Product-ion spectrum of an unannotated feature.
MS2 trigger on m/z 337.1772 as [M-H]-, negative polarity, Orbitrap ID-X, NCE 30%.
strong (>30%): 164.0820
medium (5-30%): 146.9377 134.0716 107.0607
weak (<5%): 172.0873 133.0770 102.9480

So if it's [M-H]-, the molecule itself is 337.1772 + 1.0073 = 338.1845 Da.
Note: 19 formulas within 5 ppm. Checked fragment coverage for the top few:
C13H22F4N6 +0.8 ppm, 32%
C17H26N2O5 +0.9 ppm, 15%
C18H22N6O -3.1 ppm, 95%
C10H24ClFN10 -3.9 ppm, 75%
Formula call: C18H22N6O | -3.1 ppm | RDBE 11
Identify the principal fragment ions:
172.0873 C10H10N3-, loss of C8H11N3O
164.0820 C8H10N3O-, loss of C10H11N3
134.0716 C7H8N3-, loss of C11H13N3O
107.0607 C6H7N2-, loss of C12H14N4O
This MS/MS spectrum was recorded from CN(C(=O)c1cc(C2CC2)[nH]n1)C1CN(c2cc3c(nn2)CCC3)C1, which has the formula C18H22N6O.
